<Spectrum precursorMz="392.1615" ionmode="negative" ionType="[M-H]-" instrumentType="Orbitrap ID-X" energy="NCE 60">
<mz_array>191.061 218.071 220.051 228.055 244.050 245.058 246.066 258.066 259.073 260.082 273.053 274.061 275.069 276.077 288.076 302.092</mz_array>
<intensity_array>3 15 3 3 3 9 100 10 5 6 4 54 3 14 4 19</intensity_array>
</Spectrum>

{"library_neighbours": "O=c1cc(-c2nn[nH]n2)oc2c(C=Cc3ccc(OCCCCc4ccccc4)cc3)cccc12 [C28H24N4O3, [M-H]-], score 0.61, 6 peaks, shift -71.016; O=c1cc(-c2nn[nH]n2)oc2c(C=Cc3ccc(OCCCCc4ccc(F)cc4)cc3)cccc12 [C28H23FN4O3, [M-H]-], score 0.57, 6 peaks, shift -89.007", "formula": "C22H23N3O4", "fragments": "276.077 C16H10N3O2-; 274.061 C16H8N3O2-; 259.073 C13H11N2O4-; 258.066 C16H8N3O-; 246.066 C15H8N3O-", "rdbe": "13", "class": "Organoheterocyclic compounds > Diazanaphthalenes > Benzodiazines", "smiles": "C#Cc1cccc(Nc2ncnc3cc(OCCOC)c(OCCOC)cc23)c1", "name": "Erlotinib"}
